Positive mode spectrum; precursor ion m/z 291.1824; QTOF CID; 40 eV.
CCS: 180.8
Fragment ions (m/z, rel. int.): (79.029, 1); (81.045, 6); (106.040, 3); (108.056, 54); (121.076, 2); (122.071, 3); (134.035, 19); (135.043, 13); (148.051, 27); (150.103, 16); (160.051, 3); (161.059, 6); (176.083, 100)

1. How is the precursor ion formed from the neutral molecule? [M+H]+
2. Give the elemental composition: C15H22N4O2
3. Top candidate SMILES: CCOC1CC(NC(=O)Nc2cnc(CC3CC3)nc2)C1
